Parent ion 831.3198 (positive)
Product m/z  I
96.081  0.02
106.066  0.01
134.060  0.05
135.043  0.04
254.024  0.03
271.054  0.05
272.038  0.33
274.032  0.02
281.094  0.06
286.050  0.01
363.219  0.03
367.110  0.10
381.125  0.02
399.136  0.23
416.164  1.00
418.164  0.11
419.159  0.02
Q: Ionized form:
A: [2M+H]+
Q: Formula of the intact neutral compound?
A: C21H25N3O4S
Q: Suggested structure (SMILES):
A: COCC1(CO)CCN(C(=O)c2cccnc2SCc2ccc(C(N)=O)cc2)C1
Q: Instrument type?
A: Bruker timsTOF Pro 2
Q: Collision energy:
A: stepped 20/40/60 eV
Q: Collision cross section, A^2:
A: 285.3
